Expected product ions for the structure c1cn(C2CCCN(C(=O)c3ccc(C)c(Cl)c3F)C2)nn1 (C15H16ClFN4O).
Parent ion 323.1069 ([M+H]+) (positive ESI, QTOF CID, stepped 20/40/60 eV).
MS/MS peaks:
171.0013	100
254.0748	44
143.0063	25
107.0296	8
323.1077	4
108.0371	4
116.9906	2
